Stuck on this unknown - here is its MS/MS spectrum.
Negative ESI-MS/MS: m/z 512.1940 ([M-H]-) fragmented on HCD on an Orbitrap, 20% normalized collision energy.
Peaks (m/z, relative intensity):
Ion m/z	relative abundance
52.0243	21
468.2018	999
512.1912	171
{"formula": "C28H27N5O5", "name": "Avoralstat", "smiles": "C1CC1CNC(=O)c1ccc(-c2cc(OC)c(C=C)cc2C(=O)Nc2ccc(C(=N)N)cc2)c(C(=O)O)n1"}
